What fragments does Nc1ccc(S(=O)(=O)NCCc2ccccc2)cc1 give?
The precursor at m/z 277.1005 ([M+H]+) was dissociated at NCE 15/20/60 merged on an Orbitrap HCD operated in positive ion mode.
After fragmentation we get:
65.0383;8,92.0492;16 C6H6N+,105.0697;16 C8H9+,108.0442;13,110.0598;6,120.0807;3 C8H10N+,156.0114;100 C6H6NO2S+,277.1017;3 C14H17N2O2S+
